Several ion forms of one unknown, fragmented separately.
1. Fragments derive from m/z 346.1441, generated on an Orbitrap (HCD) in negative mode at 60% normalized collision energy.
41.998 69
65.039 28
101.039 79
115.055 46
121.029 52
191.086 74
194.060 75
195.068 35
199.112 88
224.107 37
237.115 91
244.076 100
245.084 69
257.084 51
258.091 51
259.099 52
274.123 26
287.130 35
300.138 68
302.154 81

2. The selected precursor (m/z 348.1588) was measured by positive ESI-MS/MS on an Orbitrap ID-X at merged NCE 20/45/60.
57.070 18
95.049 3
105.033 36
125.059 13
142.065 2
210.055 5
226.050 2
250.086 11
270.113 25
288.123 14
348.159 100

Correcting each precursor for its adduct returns 347.1514 from 346.1441 as [M-H]-; 347.1515 from 348.1588 as [M+H]+.
formula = C22H21NO3
fragments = from the [M+H]+ precursor, 270.113 C16H16NO3+, 250.086 C16H12NO2+, 210.055 C13H8NO2+, 105.033 C7H5O+, 57.070 C4H9+
smiles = CCCCc1c(O)[nH]c(-c2ccccc2)c(C(=O)c2ccccc2)c1=O
